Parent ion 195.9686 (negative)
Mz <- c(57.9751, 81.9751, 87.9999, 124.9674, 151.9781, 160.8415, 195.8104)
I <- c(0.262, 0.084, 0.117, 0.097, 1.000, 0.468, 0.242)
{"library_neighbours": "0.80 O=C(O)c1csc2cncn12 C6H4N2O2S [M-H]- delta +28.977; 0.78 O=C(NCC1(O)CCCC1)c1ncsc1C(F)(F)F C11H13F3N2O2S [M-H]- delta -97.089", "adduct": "[M-H]-", "candidate_formulas": "C4H5Cl2N3O2 (0.0 ppm), C5H2F3NO2S (+0.2 ppm)", "formula": "C5H2F3NO2S", "smiles": "O=C(O)c1ncsc1C(F)(F)F", "instrument": "Orbitrap ID-X", "collision_energy": "NCE 20/30/60 merged"}
